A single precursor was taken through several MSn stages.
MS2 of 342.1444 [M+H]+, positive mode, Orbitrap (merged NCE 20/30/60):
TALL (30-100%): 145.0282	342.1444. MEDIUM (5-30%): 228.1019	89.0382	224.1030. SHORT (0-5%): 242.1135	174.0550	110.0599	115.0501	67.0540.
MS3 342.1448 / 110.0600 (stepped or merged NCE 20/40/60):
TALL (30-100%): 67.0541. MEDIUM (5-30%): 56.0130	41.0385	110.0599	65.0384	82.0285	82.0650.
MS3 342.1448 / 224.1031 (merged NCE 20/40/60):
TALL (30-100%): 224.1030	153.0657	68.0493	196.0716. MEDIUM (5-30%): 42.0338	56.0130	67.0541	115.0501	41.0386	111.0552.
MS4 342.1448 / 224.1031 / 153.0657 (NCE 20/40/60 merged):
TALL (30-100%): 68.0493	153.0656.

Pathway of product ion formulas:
C18H20N3O4+, minus C12H12N2O3 gives C6H8NO+
C18H20N3O4+, minus C8H6O gives C10H14N3O3+, minus C3H5NO gives C7H9N2O2+
Question: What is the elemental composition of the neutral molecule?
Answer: C18H19N3O4
Question: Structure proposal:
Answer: CN1C(=O)CN(C2CCN(C(=O)c3cc4ccccc4o3)CC2)C1=O
